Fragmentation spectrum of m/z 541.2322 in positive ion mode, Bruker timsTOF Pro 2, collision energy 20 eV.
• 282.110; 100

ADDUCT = [2M+Na]+
NEUTRAL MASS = 259.1208
FORMULA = C15H17NO3
